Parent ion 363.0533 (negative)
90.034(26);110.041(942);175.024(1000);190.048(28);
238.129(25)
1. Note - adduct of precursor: [M+Cl]-
2. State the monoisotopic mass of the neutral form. 328.0835
3. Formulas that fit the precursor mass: C7H15Cl2FN10 (-1.0 ppm), C15H12F4N2O2 (+1.2 ppm), C15H21ClN2S2 (+1.3 ppm); 41 CHNOPSFCl formulas within 5 ppm
4. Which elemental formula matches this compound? C15H12F4N2O2
5. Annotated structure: COc1ccc(C(F)(F)F)cc1NC(=O)Nc1ccccc1F
6. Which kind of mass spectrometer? Orbitrap ID-X
7. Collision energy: 60% (normalized)
